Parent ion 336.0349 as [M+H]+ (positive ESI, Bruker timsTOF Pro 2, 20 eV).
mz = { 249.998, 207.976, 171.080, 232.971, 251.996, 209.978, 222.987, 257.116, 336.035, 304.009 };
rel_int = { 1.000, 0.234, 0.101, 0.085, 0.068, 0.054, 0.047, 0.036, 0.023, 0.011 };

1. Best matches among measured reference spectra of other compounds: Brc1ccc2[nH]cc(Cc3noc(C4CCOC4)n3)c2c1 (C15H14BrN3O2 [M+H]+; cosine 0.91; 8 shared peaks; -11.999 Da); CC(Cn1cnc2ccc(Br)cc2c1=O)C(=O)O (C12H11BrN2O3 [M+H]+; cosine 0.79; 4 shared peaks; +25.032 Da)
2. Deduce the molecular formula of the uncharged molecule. C14H14BrN3O2
3. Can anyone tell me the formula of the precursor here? C14H15BrN3O2+
4. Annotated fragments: 257.116 C14H15N3O2+; 249.998 C10H9BrN3+; 207.976 C9H7BrN+
5. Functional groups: methoxy, benzene ring, indole, aryl bromide
6. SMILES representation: COCCc1nc(Cc2c[nH]c3ccc(Br)cc23)no1
